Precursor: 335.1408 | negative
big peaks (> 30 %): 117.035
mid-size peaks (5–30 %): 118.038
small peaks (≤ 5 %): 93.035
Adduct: [M-H]-
Candidate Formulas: C11H22FN6O3P (+1.7 ppm), C20H20N2O3 (+2.0 ppm), C15H26F2N2S2 (-7.4 ppm); 52 CHNOPSFCl formulas within 10 ppm
Formula: C20H20N2O3
Fragments: 117.035 C8H5O-
Groups: amide, benzene ring, furan
Smiles: N(C(=O)CC)c1ccccc1CN(C)C(=O)c1cc2ccccc2o1
Instrument: Bruker timsTOF Pro 2
Collision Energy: 40 eV
Ccs: 184.3
